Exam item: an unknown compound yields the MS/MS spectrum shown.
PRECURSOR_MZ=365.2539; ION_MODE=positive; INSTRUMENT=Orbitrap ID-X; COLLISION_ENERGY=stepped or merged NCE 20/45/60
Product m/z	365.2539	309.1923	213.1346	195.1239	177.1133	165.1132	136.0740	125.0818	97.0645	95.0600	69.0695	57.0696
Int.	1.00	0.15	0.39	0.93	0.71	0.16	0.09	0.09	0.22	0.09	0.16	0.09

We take [M+H]+, so the intact neutral weighs 365.2539 - 1.0073 = 364.2466 Da.
Only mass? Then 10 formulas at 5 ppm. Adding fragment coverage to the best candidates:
C13H33N8O2P +0.6 ppm, 34%
C12H29FN10O2 +2.0 ppm, 37%
C19H32N4O3 -2.2 ppm, 95%
C12H32N10OS -4.1 ppm, 39%
On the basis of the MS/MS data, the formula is C19H32N4O3 (-2.2 ppm; 6 rings and double bonds).
The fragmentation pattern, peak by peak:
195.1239 C9H15N4O+, loss of C10H18O2
177.1133 C9H13N4+, loss of C10H20O3
165.1132 C8H13N4+, loss of C11H20O3
97.0645 C6H9O+, loss of C13H24N4O2
69.0695 C5H9+, loss of C14H24N4O3
Annotated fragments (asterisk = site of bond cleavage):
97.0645 *CC1(*)CCOCC1
Spectrum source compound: CC(C)Cn1c(C2CCCO2)nnc1N1CC(C)OC2(CCOCC2)C1, C19H32N4O3.
